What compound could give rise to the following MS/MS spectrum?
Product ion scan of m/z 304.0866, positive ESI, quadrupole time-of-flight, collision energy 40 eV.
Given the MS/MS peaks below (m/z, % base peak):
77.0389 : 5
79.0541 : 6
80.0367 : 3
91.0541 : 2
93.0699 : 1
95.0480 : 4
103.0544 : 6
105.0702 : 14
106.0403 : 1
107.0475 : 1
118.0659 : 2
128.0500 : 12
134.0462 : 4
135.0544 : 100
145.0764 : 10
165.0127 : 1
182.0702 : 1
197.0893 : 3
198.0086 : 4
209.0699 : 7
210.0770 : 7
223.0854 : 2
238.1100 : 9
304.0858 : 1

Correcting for [M+H]+, the parent compound comes out at 304.0866 - 1.0073 = 303.0793 Da.
formula_candidates=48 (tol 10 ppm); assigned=C13H13N5O2S; error=+1.1 ppm; rdbe=10
Assign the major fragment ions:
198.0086 C5H4N5O2S+, loss of C8H10
134.0462 C5H4N5+, loss of C8H10O2S
105.0702 C8H9+, loss of C5H5N5O2S
103.0544 C8H7+, loss of C5H7N5O2S
79.0541 C6H7+, loss of C7H7N5O2S
77.0389 C6H5+, loss of C7H9N5O2S; phenyl
Fragment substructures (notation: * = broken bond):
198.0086 *S(=O)(=O)Nc1nc2ncccn2n1
134.0462 *Nc1nc2ncccn2n1
105.0702 *c1ccc(CC)cc1
103.0544 *c1ccc(CC)cc1
Record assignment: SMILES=CCc1ccc(S(=O)(=O)Nc2nc3ncccn3n2)cc1; formula=C13H13N5O2S
